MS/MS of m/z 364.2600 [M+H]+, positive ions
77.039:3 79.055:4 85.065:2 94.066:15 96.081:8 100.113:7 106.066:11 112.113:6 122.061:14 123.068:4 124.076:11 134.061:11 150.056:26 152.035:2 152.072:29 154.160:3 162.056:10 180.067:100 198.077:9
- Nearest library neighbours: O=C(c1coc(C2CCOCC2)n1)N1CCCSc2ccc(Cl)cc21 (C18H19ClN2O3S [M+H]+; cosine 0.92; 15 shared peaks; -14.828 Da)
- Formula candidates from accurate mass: C20H33N3O3 (+1.5 ppm), C15H31F2N7O (-8.5 ppm), C25H33NO (-9.6 ppm); 17 CHNOPSFCl formulas within 10 ppm
- Top-ranked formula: C20H33N3O3
- Annotate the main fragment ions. 180.067 C9H10NO3+; 152.072 C8H10NO2+; 150.056 C8H8NO2+
- Compound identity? N-[3-methyl-2-(4-methylpiperidin-1-yl)butyl]-2-(oxan-4-yl)-1,3-oxazole-4-carboxamide
- Deduced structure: CC1CCN(C(CNC(=O)c2coc(C3CCOCC3)n2)C(C)C)CC1
- MS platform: Bruker timsTOF Pro 2
- Collision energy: 60 eV
- CCS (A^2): 199.0
